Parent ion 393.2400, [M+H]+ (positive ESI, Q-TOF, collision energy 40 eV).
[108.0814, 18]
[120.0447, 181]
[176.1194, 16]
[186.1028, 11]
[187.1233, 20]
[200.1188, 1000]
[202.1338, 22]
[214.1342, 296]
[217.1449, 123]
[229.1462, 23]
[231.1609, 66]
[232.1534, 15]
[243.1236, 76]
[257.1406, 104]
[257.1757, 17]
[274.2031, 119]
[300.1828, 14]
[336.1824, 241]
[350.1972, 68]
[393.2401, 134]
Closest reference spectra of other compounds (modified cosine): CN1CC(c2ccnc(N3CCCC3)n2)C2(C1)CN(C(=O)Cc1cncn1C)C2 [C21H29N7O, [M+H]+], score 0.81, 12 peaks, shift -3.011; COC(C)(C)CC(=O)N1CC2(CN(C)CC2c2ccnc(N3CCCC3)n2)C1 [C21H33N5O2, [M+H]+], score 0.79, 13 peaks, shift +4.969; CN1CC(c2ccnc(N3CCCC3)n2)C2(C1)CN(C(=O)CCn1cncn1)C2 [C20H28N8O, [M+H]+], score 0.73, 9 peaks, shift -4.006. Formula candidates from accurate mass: C22H28N6O (+0.7 ppm), C21H32F4O2 (-2.9 ppm), C21H38ClFOS (+2.9 ppm); 48 CHNOPSFCl formulas within 10 ppm. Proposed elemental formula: C22H28N6O. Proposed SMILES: CN1CC(c2ccnc(N3CCCC3)n2)C2(C1)CN(C(=O)Cc1ccncc1)C2.
